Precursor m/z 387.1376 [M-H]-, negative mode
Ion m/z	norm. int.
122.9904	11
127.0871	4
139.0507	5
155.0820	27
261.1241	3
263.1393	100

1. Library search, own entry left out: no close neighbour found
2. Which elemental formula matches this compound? C20H24N2O4S
3. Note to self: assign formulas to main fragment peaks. 263.1393 C14H19N2O3-, 155.0820 C7H11N2O2-, 139.0507 C6H7N2O2-, 127.0871 C6H11N2O-, 122.9904 C6H3OS-
4. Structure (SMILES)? COc1ccc(C(O)CNC(=O)C2CCCN2C(=O)Cc2cccs2)cc1
5. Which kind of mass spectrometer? Orbitrap ID-X
6. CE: 30% (normalized)
